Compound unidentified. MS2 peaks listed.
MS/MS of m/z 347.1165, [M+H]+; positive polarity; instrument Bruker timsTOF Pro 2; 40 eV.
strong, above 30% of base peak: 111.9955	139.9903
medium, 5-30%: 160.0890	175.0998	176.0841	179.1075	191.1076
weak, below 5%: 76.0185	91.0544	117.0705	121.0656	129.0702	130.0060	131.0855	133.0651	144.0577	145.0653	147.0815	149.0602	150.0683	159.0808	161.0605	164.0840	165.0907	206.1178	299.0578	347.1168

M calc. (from [M+H]+): 347.1165 - 1.0073 = 346.1092 Da
Taking C18H19ClN2O3 from the 91 candidates at 10 ppm (+2.3 ppm error, RDBE 10).
Fragment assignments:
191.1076 C12H15O2+, loss of C6H5ClN2O
179.1075 C11H15O2+, loss of C7H5ClN2O
165.0907 C10H13O2+, loss of C8H7ClN2O
161.0605 C10H9O2+, loss of C8H11ClN2O
145.0653 C10H9O+, loss of C8H11ClN2O2
139.9903 C6H3ClNO+, loss of C12H17NO2
111.9955 C5H3ClN+, loss of C13H17NO3
Substructures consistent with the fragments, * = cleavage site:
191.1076 *CCc1cc(OC)c(OC)cc1CC*
139.9903 *C(=O)c1ccc(Cl)cn1
111.9955 *c1ccc(Cl)cn1
Pretty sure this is 3-(5-chloropyridine-2-carbonyl)-7,8-dimethoxy-2,3,4,5-tetrahydro-1H-3-benzazepine, C18H19ClN2O3, SMILES COc1cc2c(cc1OC)CCN(C(=O)c1ccc(Cl)cn1)CC2.
